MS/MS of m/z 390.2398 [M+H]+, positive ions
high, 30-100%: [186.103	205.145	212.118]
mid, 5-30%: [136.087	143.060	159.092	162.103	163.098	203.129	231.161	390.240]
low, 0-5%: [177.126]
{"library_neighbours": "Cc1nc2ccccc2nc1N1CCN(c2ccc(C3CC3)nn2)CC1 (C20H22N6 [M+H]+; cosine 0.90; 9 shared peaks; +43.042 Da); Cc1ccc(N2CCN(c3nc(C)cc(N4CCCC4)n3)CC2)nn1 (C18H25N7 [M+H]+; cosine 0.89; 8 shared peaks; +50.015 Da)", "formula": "C22H27N7", "smiles": "C1CCCN1c1nc(C)cc(N2CCN(c3nc4ccccc4nc3C)CC2)n1", "instrument": "Orbitrap ID-X", "collision_energy": "NCE 60"}
